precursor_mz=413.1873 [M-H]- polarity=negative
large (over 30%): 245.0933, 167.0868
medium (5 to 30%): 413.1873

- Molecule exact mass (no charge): 414.1943
- Formulas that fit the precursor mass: C26H26N2O3 (+0.6 ppm), C20H40Cl2S2 (-0.7 ppm), C24H28F2N2S (+1.1 ppm), C18H36ClO6P (+1.9 ppm), C13H28ClF5N6O (+3.0 ppm); 58 CHNOPSFCl formulas within 5 ppm
- So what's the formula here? C26H26N2O3
- Ion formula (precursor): C26H25N2O3-
- Annotated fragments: 245.0933 C13H13N2O3-, 167.0868 C13H11-
- Functional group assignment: amide; benzene ring
- Translate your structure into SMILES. O=C(NCC1CCCO1)c1cccc(NC(=O)C(c2ccccc2)c2ccccc2)c1
- Instrument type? Orbitrap ID-X
- Collision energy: 15% (normalized)
